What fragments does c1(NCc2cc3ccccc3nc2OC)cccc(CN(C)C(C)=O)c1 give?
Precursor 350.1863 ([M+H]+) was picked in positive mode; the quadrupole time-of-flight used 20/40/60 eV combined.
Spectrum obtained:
BEGIN PEAKS
91.055, int 7
115.055, int 17
118.065, int 8
120.081, int 7
130.066, int 24
142.066, int 50
146.060, int 7
158.060, int 52
172.076, int 48
217.089, int 8
218.095, int 9
243.092, int 10
244.100, int 16
245.108, int 100
247.100, int 9
248.095, int 8
261.103, int 7
263.118, int 42
277.134, int 33
350.187, int 40
END PEAKS
Collision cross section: 176.0
